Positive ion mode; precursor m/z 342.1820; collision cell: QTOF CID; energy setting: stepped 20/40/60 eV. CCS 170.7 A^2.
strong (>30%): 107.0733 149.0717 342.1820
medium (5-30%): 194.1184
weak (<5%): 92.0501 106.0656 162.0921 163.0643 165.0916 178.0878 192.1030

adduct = [M+H]+
formula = C19H23N3O3
fragments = 194.1184 C11H16NO2+, 165.0916 C10H13O2+, 149.0717 C8H9N2O+, 107.0733 C7H9N+, 106.0656 C7H8N+
smiles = COc1cc2c(cc1OC)CN(C(=O)NCc1ccc(C)nc1)CC2
